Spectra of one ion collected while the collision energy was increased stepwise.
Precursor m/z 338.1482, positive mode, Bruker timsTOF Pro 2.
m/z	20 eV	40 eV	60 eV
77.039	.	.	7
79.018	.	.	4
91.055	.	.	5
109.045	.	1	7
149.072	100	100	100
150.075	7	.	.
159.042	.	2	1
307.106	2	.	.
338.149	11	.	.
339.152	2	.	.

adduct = [M+H]+
formula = C17H18F3N3O
smiles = CN(C(=O)c1cc2n(n1)CCCC2)C(c1ccccc1)C(F)(F)F
name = N-methyl-N-(2,2,2-trifluoro-1-phenylethyl)-4H,5H,6H,7H-pyrazolo[1,5-a]pyridine-2-carboxamide
